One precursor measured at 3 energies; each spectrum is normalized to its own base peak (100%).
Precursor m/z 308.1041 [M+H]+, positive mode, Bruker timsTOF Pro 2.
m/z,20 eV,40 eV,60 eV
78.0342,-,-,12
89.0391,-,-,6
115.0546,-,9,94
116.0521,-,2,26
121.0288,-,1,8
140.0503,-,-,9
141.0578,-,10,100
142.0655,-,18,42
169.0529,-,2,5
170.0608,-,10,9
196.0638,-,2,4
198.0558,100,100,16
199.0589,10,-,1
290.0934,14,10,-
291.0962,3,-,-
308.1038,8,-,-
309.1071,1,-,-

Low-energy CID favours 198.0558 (C12H8NO2+), whereas high-energy CID favours 141.0578 (C10H7N+).
Determine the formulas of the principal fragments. 290.0934 C17H12N3O2+, 198.0558 C12H8NO2+, 170.0608 C11H8NO+, 142.0655 C10H8N+, 141.0578 C10H7N+, 78.0342 C5H4N+
Give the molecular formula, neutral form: C17H13N3O3
Deduced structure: O=C(Nc1cnccc1O)c1ccc(Oc2cccnc2)cc1
